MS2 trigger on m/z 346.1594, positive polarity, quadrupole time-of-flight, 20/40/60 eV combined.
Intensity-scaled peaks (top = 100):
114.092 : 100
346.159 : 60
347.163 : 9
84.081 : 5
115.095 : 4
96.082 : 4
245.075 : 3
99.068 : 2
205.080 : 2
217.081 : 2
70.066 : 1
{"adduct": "[M+H]+", "neutral_mass": "345.1511", "precursor_ion": "C18H24N3O2S+", "fragments": "114.092 C6H12NO+; 96.082 C6H10N+; 84.081 C5H10N+", "formula": "C18H23N3O2S", "rdbe": "9", "groups": "amide, tertiary amine, benzene ring, morpholine, thiazole", "smiles": "Cc1cccc(Cc2cnc(NC(=O)CN3CCOC(C)C3)s2)c1"}
